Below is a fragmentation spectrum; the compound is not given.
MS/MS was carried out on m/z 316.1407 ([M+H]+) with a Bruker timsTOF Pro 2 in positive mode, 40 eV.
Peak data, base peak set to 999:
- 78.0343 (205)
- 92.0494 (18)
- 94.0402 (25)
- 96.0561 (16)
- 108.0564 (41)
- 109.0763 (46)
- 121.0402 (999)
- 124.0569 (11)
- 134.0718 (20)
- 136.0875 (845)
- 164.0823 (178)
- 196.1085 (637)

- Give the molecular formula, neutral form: C15H17N5O3
- SMILES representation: COC(=O)C1CCc2nnc(C(=O)Nc3ccccn3)n2CC1
